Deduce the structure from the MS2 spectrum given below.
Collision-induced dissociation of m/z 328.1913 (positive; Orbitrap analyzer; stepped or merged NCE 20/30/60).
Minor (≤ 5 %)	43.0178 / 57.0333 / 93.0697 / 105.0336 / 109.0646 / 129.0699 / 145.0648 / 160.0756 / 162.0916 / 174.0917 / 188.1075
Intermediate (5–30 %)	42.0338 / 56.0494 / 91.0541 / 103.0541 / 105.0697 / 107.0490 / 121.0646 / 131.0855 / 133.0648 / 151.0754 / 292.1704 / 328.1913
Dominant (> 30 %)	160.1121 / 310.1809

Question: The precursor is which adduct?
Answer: [M+H]+
Question: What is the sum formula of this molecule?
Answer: C20H25NO3
Question: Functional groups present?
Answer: phenol, alcohol, tertiary amine, benzene ring, piperidine
Question: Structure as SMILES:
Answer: c1cccc(C2(O)CCN(C(C)C(O)c3ccc(O)cc3)CC2)c1
Question: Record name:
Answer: Traxoprodil
